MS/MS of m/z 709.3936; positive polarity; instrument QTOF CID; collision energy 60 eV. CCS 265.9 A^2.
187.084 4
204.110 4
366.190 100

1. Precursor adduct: [2M+Na]+
2. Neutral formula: C18H25N5O2
3. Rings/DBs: 9
4. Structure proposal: CCc1n[nH]c(=O)c(CNC(=O)NCc2cc(C)nc(C)c2)c1CC
